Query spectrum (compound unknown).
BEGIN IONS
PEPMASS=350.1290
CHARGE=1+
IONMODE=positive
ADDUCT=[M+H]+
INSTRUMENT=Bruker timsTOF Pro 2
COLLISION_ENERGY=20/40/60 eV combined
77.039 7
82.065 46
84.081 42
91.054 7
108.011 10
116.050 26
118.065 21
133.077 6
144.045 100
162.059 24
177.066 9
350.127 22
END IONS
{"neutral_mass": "349.1209", "precursor_ion": "C15H20N5O3S+", "fragments": "162.059 C6H12NO2S+, 108.011 C2H6NO2S+, 84.081 C5H10N+, 82.065 C5H8N+, 77.039 C6H5+", "diagnostic_ions": "84.081 = tetrahydropyridinium (piperidine type), 77.039 = phenyl", "formula": "C15H19N5O3S", "rdbe": "9", "groups": "amide; sulfonamide; benzene ring; piperidine", "smiles": "CS(=O)(=O)N1CCC(NC(=O)c2cn(-c3ccccc3)nn2)CC1"}
